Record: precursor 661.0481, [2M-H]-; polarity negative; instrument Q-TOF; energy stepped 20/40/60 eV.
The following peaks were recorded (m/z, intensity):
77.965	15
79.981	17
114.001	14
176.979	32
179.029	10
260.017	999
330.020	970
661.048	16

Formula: C9H12F3N3O3S2
Fragments: 176.979 C4H5N2O2S2-
Groups: alcohol, sulfonamide, pyrrolidine, thiazole, trifluoromethyl
Smiles: C1(O)(C(F)(F)F)CCN(c2nc(C)c(S(N)(=O)=O)s2)C1
Name: 2-[3-hydroxy-3-(trifluoromethyl)pyrrolidin-1-yl]-4-methyl-1,3-thiazole-5-sulfonamide
